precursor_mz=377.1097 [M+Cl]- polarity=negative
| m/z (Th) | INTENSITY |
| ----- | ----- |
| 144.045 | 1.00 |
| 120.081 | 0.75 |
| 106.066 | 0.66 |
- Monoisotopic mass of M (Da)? 342.1402
- Write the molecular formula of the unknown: C19H22N2O2S
- Peak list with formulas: 120.081 C8H10N-; 106.066 C7H8N-
- Name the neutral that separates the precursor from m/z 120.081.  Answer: C11H12ClNO2S
- Total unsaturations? 10
- What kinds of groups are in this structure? amide; thioether; benzene ring
- Annotated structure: CCc1ccccc1NC(=O)CSCC(=O)Nc1ccc(C)cc1
- Substance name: 2-{[2-(2-ethylanilino)-2-oxoethyl]sulfanyl}-N-(4-methylphenyl)acetamide
- Instrument: Orbitrap ID-X
- CE: NCE 60%
